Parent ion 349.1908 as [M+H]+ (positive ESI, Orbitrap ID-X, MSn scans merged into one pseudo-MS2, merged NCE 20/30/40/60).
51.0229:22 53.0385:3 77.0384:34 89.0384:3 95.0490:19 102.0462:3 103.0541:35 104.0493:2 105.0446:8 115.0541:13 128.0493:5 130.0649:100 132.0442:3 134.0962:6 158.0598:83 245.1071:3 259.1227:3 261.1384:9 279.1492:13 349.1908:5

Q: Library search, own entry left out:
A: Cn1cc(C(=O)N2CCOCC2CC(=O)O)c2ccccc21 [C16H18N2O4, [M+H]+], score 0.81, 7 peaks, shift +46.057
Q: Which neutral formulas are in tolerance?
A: C22H24N2O2 (-0.7 ppm), C9H23F3N8O3 (-2.9 ppm), C17H24F4N2O (+3.0 ppm); 20 CHNOPSFCl formulas within 5 ppm
Q: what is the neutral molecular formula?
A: C22H24N2O2
Q: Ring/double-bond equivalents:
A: 12
Q: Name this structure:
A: N-(3,4-dimethylphenyl)-N-[(2-hydroxyquinolin-3-yl)methyl]butanamide
Q: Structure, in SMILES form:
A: CCCC(=O)N(Cc1cc2ccccc2[nH]c1=O)c1ccc(C)c(C)c1
